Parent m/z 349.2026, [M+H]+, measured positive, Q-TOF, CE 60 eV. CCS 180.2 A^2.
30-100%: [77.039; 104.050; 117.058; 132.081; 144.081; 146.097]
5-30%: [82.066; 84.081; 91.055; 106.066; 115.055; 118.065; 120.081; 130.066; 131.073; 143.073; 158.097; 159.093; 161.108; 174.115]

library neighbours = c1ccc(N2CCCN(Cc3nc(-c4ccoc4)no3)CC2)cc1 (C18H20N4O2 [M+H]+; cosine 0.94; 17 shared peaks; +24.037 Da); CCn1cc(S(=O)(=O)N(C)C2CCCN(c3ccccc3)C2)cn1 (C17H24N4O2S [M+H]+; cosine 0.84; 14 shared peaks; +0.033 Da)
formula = C21H24N4O
fragments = 146.097 C10H12N+; 144.081 C10H10N+; 132.081 C9H10N+; 130.066 C9H8N+; 117.058 C8H7N+; 106.066 C7H8N+; 104.050 C7H6N+; 77.039 C6H5+
diagnostic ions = 77.039 = phenyl
smiles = c1ccc2nc(CN3CCCN(c4ccccc4)CC3)n(C)c(=O)c2c1
